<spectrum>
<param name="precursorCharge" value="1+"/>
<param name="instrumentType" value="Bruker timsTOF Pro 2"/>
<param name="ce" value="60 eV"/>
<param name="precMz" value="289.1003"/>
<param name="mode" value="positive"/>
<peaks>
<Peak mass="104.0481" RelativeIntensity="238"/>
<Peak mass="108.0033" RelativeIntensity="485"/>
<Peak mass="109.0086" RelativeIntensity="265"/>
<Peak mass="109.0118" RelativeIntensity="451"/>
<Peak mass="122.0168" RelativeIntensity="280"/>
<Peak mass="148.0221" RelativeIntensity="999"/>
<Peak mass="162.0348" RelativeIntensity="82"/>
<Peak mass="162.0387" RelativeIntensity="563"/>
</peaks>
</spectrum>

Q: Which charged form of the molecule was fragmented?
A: [M+H]+
Q: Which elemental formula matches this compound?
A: C15H16N2O2S
Q: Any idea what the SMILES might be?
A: C1(N(C)C(=O)C23CCC(=O)N2c2ccccc2S3)CC1
